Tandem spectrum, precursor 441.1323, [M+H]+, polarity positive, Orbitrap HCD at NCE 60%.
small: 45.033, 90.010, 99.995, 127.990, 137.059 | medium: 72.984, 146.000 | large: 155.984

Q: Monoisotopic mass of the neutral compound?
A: 440.1251
Q: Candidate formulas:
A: C22H21ClN4O4 (-0.2 ppm), C24H12N10 (+0.9 ppm), C15H27Cl2N6O3P (-2.1 ppm), C11H24Cl2F2N8O4 (-3.5 ppm); 144 CHNOPSFCl formulas within 5 ppm
Q: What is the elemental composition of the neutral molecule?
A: C22H21ClN4O4
Q: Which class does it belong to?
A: N-alkylindoles
Q: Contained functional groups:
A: carboxylic acid, benzene ring, pyridine, indole, aryl chloride
Q: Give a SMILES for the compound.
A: c1(-c2cccc3c2ccn3CCCC(=O)O)noc(-c2cnc(OC(C)C)c(Cl)c2)n1
